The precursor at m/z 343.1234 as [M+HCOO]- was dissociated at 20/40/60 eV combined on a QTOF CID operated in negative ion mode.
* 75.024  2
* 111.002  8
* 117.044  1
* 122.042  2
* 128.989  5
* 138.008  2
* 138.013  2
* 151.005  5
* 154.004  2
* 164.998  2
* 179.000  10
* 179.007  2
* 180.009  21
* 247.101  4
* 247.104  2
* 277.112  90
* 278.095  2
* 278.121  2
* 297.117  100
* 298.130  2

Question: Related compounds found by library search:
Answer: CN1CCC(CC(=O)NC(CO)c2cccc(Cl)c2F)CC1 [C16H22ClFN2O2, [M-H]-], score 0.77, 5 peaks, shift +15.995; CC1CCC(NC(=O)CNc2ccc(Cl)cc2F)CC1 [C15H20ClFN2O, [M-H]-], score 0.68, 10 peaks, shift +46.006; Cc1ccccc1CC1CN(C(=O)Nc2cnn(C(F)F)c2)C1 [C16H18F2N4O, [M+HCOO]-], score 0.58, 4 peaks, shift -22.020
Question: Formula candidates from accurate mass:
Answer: C10H17F3N4O3 (-0.3 ppm), C15H20ClFN2O (+1.3 ppm), C14H20FN2O2P (+1.9 ppm), C12H26O4S2 (-6.9 ppm), C9H23N4O3PS (+7.9 ppm); 31 CHNOPSFCl formulas within 10 ppm
Question: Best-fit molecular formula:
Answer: C15H20ClFN2O
Question: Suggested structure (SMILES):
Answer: CC1CCCCC1NC(=O)CNc1ccc(Cl)cc1F
Question: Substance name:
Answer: 2-[(4-chloro-2-fluorophenyl)amino]-N-(2-methylcyclohexyl)acetamide
